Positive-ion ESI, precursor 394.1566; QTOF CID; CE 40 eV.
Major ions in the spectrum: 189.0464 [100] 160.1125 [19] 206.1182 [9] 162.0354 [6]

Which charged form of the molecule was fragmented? [M+H]+
What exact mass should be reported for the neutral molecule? 393.1489
Formula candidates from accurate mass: C22H20FN3O3 (+1.2 ppm), C15H31ClF2NO2PS (+6.0 ppm), C20H20ClN7 (+6.2 ppm), C12H30Cl2N5O3P (+7.6 ppm), C13H24ClN7O5 (-8.7 ppm); 122 CHNOPSFCl formulas within 10 ppm
Predicted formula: C22H20FN3O3
PRECURSOR_FORMULA: C22H21FN3O3+
Neutral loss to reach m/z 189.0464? C12H15NO2
Which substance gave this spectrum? 1-[3-(4-fluorophenyl)-1H-pyrazole-4-carbonyl]-4-phenylpiperidine-4-carboxylic acid
Predicted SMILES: c1[nH]nc(-c2ccc(F)cc2)c1C(=O)N1CCC(C(=O)O)(c2ccccc2)CC1
